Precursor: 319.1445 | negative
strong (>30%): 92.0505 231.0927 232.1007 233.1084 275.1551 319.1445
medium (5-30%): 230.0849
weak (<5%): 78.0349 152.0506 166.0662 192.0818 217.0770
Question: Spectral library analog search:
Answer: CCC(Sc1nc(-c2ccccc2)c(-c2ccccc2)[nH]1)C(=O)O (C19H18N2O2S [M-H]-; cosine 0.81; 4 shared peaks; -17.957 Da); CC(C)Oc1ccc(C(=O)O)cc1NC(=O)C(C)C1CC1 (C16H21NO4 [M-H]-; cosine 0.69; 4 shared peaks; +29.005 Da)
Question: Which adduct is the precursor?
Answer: [M-H]-
Question: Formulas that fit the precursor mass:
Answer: C12H24N4O4S (-0.2 ppm), C15H21ClN6 (+0.5 ppm), C20H20N2O2 (-2.2 ppm), C12H22ClFN6O (-3.1 ppm), C14H25ClF4O (-3.8 ppm); 16 CHNOPSFCl formulas within 5 ppm
Question: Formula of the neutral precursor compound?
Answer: C20H20N2O2
Question: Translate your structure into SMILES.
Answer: c1(CCCC)c(O)cc(-c2ccncc2)n(-c2ccccc2)c1=O
Question: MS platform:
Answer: Orbitrap ID-X, MSn scans merged into one pseudo-MS2
Question: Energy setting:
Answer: stepped or merged NCE 20/40/45/60
